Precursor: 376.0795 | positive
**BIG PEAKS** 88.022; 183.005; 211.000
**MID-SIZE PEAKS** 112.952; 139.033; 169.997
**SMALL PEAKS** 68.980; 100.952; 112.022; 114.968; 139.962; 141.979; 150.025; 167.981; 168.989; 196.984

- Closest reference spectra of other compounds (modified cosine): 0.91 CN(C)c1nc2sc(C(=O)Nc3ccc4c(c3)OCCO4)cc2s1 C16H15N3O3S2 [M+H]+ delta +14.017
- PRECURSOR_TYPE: [M+H]+
- What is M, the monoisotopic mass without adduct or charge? 375.0711
- So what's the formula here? C17H17N3O3S2
- Precursor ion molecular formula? C17H18N3O3S2+
- Main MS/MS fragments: 211.000 C8H7N2OS2+, 196.984 C7H5N2OS2+, 183.005 C7H7N2S2+, 169.997 C6H6N2S2+, 168.989 C6H5N2S2+
- Putative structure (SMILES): CN(C)c1nc2sc(C(=O)Nc3ccc4c(c3)OCCCO4)cc2s1
- MS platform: Bruker timsTOF Pro 2
- Which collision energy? 60 eV
- CCS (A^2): 193.0
